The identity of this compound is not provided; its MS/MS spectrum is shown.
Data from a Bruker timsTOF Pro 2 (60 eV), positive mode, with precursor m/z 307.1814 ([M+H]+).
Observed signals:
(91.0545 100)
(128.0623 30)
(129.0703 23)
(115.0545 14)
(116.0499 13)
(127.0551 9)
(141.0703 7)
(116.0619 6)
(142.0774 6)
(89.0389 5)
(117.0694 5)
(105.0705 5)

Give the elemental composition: C20H22N2O. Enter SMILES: N#Cc1ccc(CNCC2(c3ccccc3)CCOCC2)cc1. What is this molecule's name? 4-({[(4-phenyloxan-4-yl)methyl]amino}methyl)benzonitrile.
